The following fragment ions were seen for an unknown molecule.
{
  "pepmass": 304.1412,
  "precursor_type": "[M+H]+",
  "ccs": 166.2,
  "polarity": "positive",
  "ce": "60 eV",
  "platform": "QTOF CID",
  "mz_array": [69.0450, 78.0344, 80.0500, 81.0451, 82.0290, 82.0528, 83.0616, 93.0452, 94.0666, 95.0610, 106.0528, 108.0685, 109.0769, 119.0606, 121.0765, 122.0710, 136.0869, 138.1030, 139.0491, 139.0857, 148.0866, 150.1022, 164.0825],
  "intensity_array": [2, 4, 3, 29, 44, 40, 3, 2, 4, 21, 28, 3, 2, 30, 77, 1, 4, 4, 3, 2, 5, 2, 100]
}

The [M+H]+ assignment implies a neutral mass of 304.1412 - 1.0073 = 303.1339 Da.
Even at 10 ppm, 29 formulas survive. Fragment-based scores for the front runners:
C11H18FN5O4 -1.2 ppm, 100%
C14H17N5O3 +2.6 ppm, 100%
C12H22N3O4P -2.9 ppm, 100%
Rather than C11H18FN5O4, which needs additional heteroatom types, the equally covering C14H17N5O3 is selected (+2.6 ppm, RDBE 9).
So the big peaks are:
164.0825 C8H10N3O+, loss of C6H8N2O2
148.0866 C8H10N3+, loss of C6H8N2O3
121.0765 C7H9N2+, loss of C7H9N3O3
119.0606 C7H7N2+, loss of C7H11N3O3
106.0528 C6H6N2+, loss of C8H12N3O3
95.0610 C5H7N2+, loss of C9H11N3O3
82.0528 C4H6N2+, loss of C10H12N3O3
82.0290 C4H4NO+, loss of C10H14N4O2
81.0451 C4H5N2+, loss of C10H13N3O3
Matched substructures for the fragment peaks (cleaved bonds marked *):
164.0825 *C(=O)NC1CCc2nccn2C1
121.0765 *C1CCc2nccn2C1
119.0606 *C1CCc2nccn2C1
106.0528 *CCc1nccn1C*
ID: C1(NC(=O)Cn2ccc(=O)n(C)c2=O)CCc2nccn2C1  FORMULA: C14H17N5O3
